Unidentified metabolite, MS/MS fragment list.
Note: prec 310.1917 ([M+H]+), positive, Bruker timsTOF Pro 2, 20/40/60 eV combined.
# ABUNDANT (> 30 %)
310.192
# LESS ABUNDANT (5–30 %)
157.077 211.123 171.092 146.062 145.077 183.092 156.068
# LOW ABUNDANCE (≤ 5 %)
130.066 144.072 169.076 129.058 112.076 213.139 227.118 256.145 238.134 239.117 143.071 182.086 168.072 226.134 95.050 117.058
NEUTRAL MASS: 309.1841
FORMULA: C19H23N3O
RDBE: 10
SMILES: C1CCN(c2ccnc3ccccc23)CC1C(=O)NCC1CC1
